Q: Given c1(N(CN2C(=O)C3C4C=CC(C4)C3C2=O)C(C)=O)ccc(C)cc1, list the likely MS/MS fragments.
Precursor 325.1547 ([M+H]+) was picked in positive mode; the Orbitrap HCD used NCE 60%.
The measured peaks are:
# Strong, >30%
120.080 [C8H10N+]
# Medium, 5-30%
67.054 [C5H7+], 98.023 [C4H4NO2+], 110.023 [C5H4NO2+]
# Weak, <5%
79.054 [C6H7+], 164.070 [C9H10NO2+]
